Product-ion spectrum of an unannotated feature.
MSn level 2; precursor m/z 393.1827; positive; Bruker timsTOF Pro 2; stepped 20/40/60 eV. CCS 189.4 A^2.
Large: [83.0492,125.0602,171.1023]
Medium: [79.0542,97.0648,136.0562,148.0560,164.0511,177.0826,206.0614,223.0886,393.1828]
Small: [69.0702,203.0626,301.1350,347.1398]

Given [M+H]+, one obtains M = 393.1827 - 1.0073 = 392.1754 Da.
10 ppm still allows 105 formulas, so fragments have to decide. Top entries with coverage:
C13H25FN8O3S 0.0 ppm, 92%
C14H29N6O3PS -1.3 ppm, 92%
C20H25FN2O5 +1.7 ppm, 97%
C15H29ClN6O2S -1.8 ppm, 90%
C18H27F3N2O2S +2.3 ppm, 91%
With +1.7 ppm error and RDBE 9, C20H25FN2O5 fits the fragments better than the alternatives.
Main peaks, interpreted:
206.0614 C11H9FNO2+, loss of C9H17NO3
177.0826 C10H10FN2+, loss of C10H16O5
171.1023 C9H15O3+, loss of C11H11FN2O2
125.0602 C7H9O2+, loss of C13H17FN2O3
97.0648 C6H9O+, loss of C14H17FN2O4
83.0492 C5H7O+, loss of C15H19FN2O4
79.0542 C6H7+, loss of C14H19FN2O5
Substructure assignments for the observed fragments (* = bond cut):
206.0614 *C(Cc1c[nH]c2cc(F)ccc12)C(=O)O
177.0826 *NC(*)Cc1c[nH]c2cc(F)ccc12
171.1023 *C(=O)CC1CCOCC1OCC
125.0602 *C(=O)CC1CCOCC1*
Our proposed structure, CCOC1COCCC1CC(=O)NC(Cc1c[nH]c2cc(F)ccc12)C(=O)O, matches the formula C20H25FN2O5.
